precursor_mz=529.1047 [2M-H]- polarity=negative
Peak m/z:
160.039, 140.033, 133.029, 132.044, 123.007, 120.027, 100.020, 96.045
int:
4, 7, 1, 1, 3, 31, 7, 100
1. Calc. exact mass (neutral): 265.0562
2. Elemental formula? C10H10F3NO4
3. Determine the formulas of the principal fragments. 140.033 C4H5F3NO-, 120.027 C4H4F2NO-, 96.045 C5H6NO-
4. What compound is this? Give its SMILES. FC(F)(F)CCC(=O)NCc1ccc(C(=O)O)o1
5. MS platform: Bruker timsTOF Pro 2
6. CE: 60 eV
7. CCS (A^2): 210.9
